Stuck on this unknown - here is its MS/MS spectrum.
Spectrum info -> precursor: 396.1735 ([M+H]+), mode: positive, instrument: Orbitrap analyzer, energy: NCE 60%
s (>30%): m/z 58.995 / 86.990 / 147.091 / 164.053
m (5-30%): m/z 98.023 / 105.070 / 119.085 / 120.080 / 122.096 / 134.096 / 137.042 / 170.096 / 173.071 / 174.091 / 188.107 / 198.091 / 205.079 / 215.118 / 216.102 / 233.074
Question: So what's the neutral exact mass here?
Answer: 395.1667
Question: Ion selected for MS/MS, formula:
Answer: C22H26N3O2S+
Question: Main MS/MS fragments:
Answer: 198.091 C13H12NO+, 170.096 C12H12N+, 164.053 C9H10NS+, 147.091 C9H11N2+, 122.096 C8H12N+, 119.085 C9H11+, 86.990 C3H3OS+, 58.995 C2H3S+
Question: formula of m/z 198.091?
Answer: C13H12NO+
Question: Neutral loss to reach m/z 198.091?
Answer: C9H14N2OS
Question: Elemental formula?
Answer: C22H25N3O2S
Question: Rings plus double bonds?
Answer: 12
Question: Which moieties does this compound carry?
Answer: amide, aniline nitrogen, thioether, benzene ring
Question: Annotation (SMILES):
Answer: Cc1cc(C)c(NC(=O)CC2SC(Nc3ccc(C)c(C)c3)=NC2=O)c(C)c1
